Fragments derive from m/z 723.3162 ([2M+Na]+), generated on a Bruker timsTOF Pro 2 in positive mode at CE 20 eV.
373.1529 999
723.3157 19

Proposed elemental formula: C21H22N2O3. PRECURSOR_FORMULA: C42H44N4NaO6+. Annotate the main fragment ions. 373.1529 C21H22N2NaO3+.
